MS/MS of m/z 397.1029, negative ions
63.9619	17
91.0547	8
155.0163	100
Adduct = [M-H]-
Neutral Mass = 398.1100
Formula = C21H19FN2O3S
Fragments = 91.0547 C7H7-, 63.9619 O2S-
Smiles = Cc1ccc(S(=O)(=O)NN=Cc2ccc(OCc3ccccc3F)cc2)cc1
Instrument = Orbitrap ID-X
Collision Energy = NCE 15/20/60 merged
